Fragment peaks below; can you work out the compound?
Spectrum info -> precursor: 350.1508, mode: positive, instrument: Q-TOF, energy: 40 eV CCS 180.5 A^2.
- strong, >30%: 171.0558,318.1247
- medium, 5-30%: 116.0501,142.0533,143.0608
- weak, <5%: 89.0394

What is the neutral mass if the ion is [M+H]+? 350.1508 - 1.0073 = 349.1435 Da.
The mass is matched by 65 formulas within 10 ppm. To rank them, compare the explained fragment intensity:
C13H19N9OS +0.6 ppm, 99%
C20H19N3O3 +2.5 ppm, 99%
C14H20N7O2P +5.5 ppm, 76%
C17H20FN3O4 -0.7 ppm, 75%
C15H20ClN7O +5.0 ppm, 75%
Rather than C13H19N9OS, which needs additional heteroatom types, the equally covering C20H19N3O3 is selected (+2.5 ppm, RDBE 13).
Working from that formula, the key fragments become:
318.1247 C19H16N3O2+, loss of methanol (CH4O)
171.0558 C10H7N2O+, loss of C10H13NO2
143.0608 C9H7N2+, loss of C11H13NO3
142.0533 C9H6N2+, loss of C11H14NO3
116.0501 C8H6N+, loss of C12H14N2O3
Substructures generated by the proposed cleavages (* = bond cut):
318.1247 *C(=O)c1cc(C(=O)Nc2c(C)cccc2C)n(-c2ccccc2)n1
143.0608 *c1cc(*)n(-c2ccccc2)n1
142.0533 *c1cc(*)n(-c2ccccc2)n1
Identified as COC(=O)c1cc(C(=O)Nc2c(C)cccc2C)n(-c2ccccc2)n1 (molecular formula C20H19N3O3).
